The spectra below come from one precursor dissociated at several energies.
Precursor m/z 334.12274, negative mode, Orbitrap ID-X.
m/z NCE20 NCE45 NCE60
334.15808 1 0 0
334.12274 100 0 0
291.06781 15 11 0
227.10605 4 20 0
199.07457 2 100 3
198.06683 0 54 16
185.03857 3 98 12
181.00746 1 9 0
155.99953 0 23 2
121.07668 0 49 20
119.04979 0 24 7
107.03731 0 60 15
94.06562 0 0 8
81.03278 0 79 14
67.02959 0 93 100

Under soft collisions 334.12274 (C16H20N3O3S-) leads; under hard collisions 67.02959 (C3H3N2-) leads.
1. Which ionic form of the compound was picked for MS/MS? [M-H]-
2. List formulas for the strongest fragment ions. 291.06781 C13H13N3O3S-; 185.03857 C7H9N2O2S-; 155.99953 C5H4N2O2S-; 121.07668 C7H9N2-; 119.04979 C8H7O-; 107.03731 C6H5NO-; 67.02959 C3H3N2-
3. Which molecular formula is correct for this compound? C16H21N3O3S
4. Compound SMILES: CC(C)Oc1ccccc1NS(=O)(=O)c1ccnn1C1CCC1
